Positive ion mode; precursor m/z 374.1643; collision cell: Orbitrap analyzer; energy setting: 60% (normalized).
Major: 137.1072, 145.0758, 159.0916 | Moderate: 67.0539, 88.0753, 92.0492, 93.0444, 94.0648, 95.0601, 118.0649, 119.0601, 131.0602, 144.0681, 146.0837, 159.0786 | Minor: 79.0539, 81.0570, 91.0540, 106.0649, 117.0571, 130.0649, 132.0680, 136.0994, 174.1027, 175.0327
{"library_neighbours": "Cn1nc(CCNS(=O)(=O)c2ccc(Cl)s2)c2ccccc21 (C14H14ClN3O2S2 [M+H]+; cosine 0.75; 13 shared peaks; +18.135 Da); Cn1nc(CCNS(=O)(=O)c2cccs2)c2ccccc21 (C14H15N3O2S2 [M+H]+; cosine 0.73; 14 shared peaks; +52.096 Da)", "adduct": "[M+H]+", "candidate_formulas": "C18H23N5O2S (-0.6 ppm), C15H21F2N5O4 (+2.3 ppm), C13H26F3N5S2 (-3.1 ppm); 33 CHNOPSFCl formulas within 5 ppm", "formula": "C18H23N5O2S", "fragments": "159.0916 C10H11N2+, 145.0758 C9H9N2+, 137.1072 C8H13N2+, 131.0602 C8H7N2+, 119.0601 C7H7N2+, 118.0649 C8H8N+, 95.0601 C5H7N2+, 93.0444 C5H5N2+", "rdbe": "10", "smiles": "Cn1nc2c(c1S(=O)(=O)NCCc1nn(C)c3ccccc13)CCCC2"}
